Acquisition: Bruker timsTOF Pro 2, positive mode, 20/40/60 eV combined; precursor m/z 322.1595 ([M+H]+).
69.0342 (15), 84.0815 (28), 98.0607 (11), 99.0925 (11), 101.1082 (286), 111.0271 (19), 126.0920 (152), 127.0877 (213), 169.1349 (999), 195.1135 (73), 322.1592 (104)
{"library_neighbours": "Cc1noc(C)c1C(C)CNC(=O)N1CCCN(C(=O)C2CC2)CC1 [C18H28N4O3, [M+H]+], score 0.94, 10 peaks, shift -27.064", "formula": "C16H23N3O2S", "smiles": "O=C(NCCc1ccsc1)N1CCCN(C(=O)C2CC2)CC1"}
